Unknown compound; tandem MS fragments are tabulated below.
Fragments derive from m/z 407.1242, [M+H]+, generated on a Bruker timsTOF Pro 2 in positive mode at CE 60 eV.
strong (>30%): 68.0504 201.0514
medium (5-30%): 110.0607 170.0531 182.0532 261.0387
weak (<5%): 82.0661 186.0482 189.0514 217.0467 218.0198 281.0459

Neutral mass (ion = [M+H]+): 407.1242 - 1.0073 = 406.1169 Da.
Accurate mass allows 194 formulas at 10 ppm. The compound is C20H20F2N2O3S (+1.6 ppm, 11 rings plus double bonds).
The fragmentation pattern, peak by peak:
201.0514 C13H7F2+, loss of C7H14N2O3S
182.0532 C13H7F+, loss of C7H14FN2O3S
82.0661 C5H8N+, loss of C15H13F2NO3S
68.0504 C4H6N+, loss of C16H15F2NO3S
Substructures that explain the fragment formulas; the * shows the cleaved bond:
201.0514 *c1cccc(C(*)c2cc(F)ccc2F)c1
Solution: [(2,5-difluorophenyl)(3-methanesulfonylphenyl)methyl][(3,5-dimethyl-1,2-oxazol-4-yl)methyl]amine (C20H20F2N2O3S), SMILES Cc1noc(C)c1CNC(c1cccc(S(C)(=O)=O)c1)c1cc(F)ccc1F.
